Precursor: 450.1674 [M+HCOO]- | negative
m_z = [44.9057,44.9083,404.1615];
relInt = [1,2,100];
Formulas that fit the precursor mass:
C23H23N3O4 (+0.8 ppm), C13H32N3O7PS (-1.6 ppm), C22H28ClNO4 (-3.7 ppm), C18H23F4N3O3 (+4.1 ppm); 58 CHNOPSFCl formulas within 5 ppm
Which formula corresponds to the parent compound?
C23H23N3O4
Determine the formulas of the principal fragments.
404.1615 C23H22N3O4-
In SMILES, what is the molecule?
CC(C)CN1C(=O)CCc2cc(NC(=O)CN3C(=O)c4ccccc4C3=O)ccc21
MS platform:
Orbitrap ID-X
CE:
20% (normalized)
